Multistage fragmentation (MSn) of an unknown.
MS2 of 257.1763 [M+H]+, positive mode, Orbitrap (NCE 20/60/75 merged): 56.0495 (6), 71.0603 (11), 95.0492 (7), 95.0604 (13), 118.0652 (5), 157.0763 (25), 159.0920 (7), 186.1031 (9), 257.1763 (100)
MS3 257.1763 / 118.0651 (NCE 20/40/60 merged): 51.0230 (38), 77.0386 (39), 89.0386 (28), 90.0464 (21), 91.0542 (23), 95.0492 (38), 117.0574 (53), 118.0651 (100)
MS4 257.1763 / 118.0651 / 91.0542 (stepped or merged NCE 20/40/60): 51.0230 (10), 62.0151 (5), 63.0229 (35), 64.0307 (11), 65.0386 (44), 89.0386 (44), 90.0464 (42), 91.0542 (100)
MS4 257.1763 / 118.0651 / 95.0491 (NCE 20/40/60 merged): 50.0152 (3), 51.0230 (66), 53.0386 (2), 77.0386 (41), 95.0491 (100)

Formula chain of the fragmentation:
C15H21N4+, minus C7H13N3 gives C8H8N+, minus CHN gives C7H7+
What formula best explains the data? C15H20N4. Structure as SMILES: CCN(c1ccccc1)c1cc(=NC)n(C)c(C)n1.
